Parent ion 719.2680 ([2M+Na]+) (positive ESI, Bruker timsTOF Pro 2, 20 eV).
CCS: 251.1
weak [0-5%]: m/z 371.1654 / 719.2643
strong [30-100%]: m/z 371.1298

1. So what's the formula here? C17H18F2N4O2
